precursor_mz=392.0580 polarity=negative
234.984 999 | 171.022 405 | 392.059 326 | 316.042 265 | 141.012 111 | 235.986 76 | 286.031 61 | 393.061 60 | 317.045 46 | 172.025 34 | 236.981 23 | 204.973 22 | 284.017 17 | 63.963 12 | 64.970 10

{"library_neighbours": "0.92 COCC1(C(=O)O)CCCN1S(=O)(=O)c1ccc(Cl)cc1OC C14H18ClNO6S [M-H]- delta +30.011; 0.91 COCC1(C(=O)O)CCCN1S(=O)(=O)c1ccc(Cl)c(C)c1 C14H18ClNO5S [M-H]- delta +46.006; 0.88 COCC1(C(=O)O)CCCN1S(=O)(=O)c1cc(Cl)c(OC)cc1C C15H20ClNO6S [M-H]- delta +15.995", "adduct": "[M-H]-", "candidate_formulas": "C15H20ClNO7S (+1.0 ppm), C11H10F3N7O6 (+2.1 ppm), C14H9F2N7O5 (+5.0 ppm); 176 CHNOPSFCl formulas within 10 ppm", "formula": "C15H20ClNO7S", "smiles": "COCC1(C(=O)O)CCCN1S(=O)(=O)c1cc(Cl)c(OC)cc1OC", "instrument": "Bruker timsTOF Pro 2", "collision_energy": "stepped 20/40/60 eV", "ccs": "181.3"}
